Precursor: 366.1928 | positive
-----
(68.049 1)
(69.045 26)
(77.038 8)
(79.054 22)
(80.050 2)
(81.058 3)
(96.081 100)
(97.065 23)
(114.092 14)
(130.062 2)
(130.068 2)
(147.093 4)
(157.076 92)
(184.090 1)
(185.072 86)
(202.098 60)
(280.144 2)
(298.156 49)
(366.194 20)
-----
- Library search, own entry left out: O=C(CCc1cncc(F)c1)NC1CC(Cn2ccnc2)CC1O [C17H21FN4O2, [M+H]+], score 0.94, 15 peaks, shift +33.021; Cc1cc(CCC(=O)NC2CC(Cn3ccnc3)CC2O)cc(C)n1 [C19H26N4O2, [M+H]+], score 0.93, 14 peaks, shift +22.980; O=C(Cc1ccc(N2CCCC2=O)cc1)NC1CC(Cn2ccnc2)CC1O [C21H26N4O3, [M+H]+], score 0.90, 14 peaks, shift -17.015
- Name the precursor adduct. [M+H]+
- Determine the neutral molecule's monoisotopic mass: 365.1852
- So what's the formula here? C20H23N5O2
- What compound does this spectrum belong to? rac-N-[(1R,2R)-2-hydroxy-4-[(1H-imidazol-1-yl)methyl]cyclopentyl]-2-[4-(1H-imidazol-1-yl)phenyl]acetamide
- Predicted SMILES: O=C(Cc1ccc(-n2ccnc2)cc1)NC1CC(Cn2ccnc2)CC1O
- Instrument: Bruker timsTOF Pro 2
- CE: 40 eV
- Collision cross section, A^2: 183.6
